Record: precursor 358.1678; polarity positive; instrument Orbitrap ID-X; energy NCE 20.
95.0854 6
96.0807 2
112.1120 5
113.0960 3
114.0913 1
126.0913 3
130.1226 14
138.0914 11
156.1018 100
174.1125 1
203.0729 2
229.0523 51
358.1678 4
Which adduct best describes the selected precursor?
[M+H]+
Write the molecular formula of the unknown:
C18H20FN5O2
Assigned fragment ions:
229.0523 C11H6FN4O+, 156.1018 C8H14NO2+, 130.1226 C7H16NO+
Substructures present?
alcohol, nitrile, urea, benzene ring, piperidine, pyrazole, aryl fluoride
Known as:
N-[1-(2-cyano-3-fluorophenyl)-1H-pyrazol-3-yl]-4-(2-hydroxyethyl)piperidine-1-carboxamide
Structural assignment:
N#Cc1c(F)cccc1-n1ccc(NC(=O)N2CCC(CCO)CC2)n1
